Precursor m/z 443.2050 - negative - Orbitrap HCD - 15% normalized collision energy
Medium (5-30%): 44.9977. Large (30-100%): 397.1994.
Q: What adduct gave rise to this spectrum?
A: [M+HCOO]-
Q: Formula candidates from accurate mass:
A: C12H28ClFN10O2 (-0.3 ppm), C20H26N6O3 (+0.4 ppm), C16H31FN2O8 (+0.9 ppm), C18H28F2N6S (+0.9 ppm), C13H32ClN8O2P (-1.6 ppm); 39 CHNOPSFCl formulas within 5 ppm
Q: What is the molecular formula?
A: C20H26N6O3
Q: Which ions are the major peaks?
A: 397.1994 C20H25N6O3-
Q: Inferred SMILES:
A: CN1C(=O)CC(C(=O)NCc2cccnc2N2CCOCC2)C1c1nccn1C
